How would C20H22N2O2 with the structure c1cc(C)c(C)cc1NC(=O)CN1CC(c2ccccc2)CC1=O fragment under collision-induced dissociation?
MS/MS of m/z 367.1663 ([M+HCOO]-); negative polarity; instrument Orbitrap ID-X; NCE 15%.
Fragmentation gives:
Mass: 44.998 61.988 321.161
Int.: 32 23 100
